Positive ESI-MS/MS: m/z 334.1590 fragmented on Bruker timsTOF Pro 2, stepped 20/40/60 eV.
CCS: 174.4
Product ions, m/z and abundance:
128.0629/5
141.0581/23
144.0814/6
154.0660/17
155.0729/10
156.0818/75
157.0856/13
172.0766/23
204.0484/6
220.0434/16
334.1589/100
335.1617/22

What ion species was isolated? [M+H]+
Elemental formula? C17H23N3O2S
Common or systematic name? ({1-[(5,7-dimethylquinolin-8-yl)sulfonyl]pyrrolidin-3-yl}methyl)(methyl)amine
Inferred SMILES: c12cccnc1c(S(=O)(=O)N1CCC(CNC)C1)c(C)cc2C
